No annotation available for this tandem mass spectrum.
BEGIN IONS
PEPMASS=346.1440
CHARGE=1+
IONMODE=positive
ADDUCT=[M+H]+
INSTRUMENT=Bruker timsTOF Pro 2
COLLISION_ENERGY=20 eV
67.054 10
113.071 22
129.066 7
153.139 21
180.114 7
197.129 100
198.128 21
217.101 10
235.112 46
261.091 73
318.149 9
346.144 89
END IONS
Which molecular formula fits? C14H23N3O5S
Molecular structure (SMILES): O=C(NC1CC1)C(=O)N1CCN(S(=O)(=O)CC2CCCO2)CC1
